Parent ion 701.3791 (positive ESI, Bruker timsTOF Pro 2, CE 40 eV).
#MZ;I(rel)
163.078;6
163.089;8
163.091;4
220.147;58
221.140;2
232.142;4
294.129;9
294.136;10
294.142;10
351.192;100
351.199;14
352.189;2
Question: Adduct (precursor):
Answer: [2M+H]+
Question: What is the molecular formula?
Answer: C19H22N6O
Question: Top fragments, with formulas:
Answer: 351.192 C19H23N6O+; 294.136 C16H16N5O+
Question: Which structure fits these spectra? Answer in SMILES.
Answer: Cn1ccnc1C1C(CNc2cccnc2C#N)CCC(=O)N1C1CC1
